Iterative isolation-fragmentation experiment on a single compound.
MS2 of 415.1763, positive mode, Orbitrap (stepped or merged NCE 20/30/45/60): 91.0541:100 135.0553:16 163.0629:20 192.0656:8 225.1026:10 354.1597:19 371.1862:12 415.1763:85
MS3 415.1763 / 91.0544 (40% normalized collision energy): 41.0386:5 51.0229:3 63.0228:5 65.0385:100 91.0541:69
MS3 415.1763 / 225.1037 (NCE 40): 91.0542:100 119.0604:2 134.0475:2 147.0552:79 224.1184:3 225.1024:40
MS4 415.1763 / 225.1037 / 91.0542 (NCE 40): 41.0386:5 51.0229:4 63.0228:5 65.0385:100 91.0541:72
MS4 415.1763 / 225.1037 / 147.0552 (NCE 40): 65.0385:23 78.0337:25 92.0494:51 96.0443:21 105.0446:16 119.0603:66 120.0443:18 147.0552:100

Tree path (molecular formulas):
C24H23N4O3+, minus C17H16N4O3 gives C7H7+
ADDUCT	[M+H]+
FORMULA	C24H22N4O3
SMILES	CC(NC(=O)OCc1ccccc1)c1ccc(C(=O)Nc2ccnc3[nH]ccc23)cc1
